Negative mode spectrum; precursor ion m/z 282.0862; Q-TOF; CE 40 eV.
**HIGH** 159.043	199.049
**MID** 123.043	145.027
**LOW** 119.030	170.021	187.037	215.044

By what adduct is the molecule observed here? [M-H]-
Write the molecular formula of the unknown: C13H12F3N3O
What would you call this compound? 3-cyclopropyl-N-{[3-(trifluoromethyl)phenyl]methyl}-1,2,4-oxadiazol-5-amine
Structure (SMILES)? n1c(C2CC2)noc1NCc1cccc(C(F)(F)F)c1
